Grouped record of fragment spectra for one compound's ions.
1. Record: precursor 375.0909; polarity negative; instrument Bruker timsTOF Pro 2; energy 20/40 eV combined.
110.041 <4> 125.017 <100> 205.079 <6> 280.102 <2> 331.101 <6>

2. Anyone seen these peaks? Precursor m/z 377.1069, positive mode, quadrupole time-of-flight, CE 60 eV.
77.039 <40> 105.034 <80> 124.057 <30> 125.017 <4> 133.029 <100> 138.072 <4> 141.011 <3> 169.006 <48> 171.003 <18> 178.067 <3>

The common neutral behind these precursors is 376.0982 from 375.0909 as [M-H]-; 376.0996 from 377.1069 as [M+H]+.
formula	C19H18ClFN2O3
fragments	from the [M+H]+ precursor, 178.067 C10H9FNO+; 138.072 C8H9FN+; 124.057 C7H7FN+; 77.039 C6H5+
name	2-chloro-3-({[1-(2-fluorophenyl)-2-oxopyrrolidin-3-yl](methyl)amino}methyl)benzoic acid
smiles	c1cc(CN(C)C2CCN(c3ccccc3F)C2=O)c(Cl)c(C(=O)O)c1
